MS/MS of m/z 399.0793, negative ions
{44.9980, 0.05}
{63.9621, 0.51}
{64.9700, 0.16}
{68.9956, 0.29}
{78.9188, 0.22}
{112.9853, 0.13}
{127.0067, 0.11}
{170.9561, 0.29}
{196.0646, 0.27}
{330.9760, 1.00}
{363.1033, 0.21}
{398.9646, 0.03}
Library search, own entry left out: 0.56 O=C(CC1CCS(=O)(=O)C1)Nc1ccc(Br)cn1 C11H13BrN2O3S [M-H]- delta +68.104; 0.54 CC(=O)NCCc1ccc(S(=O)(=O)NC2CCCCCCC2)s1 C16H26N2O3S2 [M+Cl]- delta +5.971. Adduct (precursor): [M+Cl]-. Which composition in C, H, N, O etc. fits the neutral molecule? C17H18ClFN4O2. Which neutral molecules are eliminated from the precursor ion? ClH (hydrogen chloride) to 363.1033. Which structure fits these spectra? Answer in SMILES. COc1ccc(NC(=O)N2CCN(c3ccncc3Cl)CC2)cc1F. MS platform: Orbitrap ID-X, MSn scans merged into one pseudo-MS2. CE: NCE 15/20/40/60 merged.
